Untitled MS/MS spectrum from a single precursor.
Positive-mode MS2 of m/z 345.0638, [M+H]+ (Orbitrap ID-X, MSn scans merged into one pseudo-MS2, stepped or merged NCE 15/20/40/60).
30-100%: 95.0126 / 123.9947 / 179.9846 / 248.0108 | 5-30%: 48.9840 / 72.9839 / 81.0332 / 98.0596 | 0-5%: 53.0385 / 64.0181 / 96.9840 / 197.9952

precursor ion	C17H14ClN2O4+
fragments	248.0108 C12H7ClNO3+; 179.9846 C8H3ClNO2+; 123.9947 C6H3ClN+; 95.0126 C5H3O2+; 81.0332 C5H5O+
formula	C17H13ClN2O4
rdbe	12
smiles	O=C(Nc1ccc(Cl)cc1C(=O)NCc1ccco1)c1ccco1
name	N-(4-chloro-2-{[(2-furylmethyl)amino]carbonyl}phenyl)-2-furamide
